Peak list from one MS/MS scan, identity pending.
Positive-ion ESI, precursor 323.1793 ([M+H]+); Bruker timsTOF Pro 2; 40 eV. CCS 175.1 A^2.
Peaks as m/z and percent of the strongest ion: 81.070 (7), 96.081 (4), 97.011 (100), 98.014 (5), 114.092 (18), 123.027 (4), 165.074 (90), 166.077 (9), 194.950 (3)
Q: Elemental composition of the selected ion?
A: C17H27N2O2S+
Q: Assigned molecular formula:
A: C17H26N2O2S
Q: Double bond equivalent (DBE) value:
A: 6
Q: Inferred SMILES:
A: O=C(NCC1CNCCCO1)C1(c2cccs2)CCCCC1
Q: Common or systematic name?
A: N-[(1,4-oxazepan-2-yl)methyl]-1-(thiophen-2-yl)cyclohexane-1-carboxamide
